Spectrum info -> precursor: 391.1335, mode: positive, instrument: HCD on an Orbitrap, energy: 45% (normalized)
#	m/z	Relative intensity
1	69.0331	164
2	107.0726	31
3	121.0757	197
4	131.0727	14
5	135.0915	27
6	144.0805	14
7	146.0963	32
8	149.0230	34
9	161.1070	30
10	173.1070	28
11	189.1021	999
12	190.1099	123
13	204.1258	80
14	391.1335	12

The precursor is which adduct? [M+H]+. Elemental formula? C19H22N2O5S. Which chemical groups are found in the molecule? lactam; methoxy; aniline nitrogen; sulfonamide; benzene ring. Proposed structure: COc1ccc(S(=O)(=O)Nc2ccc(N3CCCC3=O)c(C)c2)cc1OC.
